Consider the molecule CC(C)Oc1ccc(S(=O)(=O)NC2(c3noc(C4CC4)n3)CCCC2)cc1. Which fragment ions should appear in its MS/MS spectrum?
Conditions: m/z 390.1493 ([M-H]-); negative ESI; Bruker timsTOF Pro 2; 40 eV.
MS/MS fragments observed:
**MID-SIZE PEAKS** 161.0727; 161.1075; 267.1311
**BIG PEAKS** 267.1386
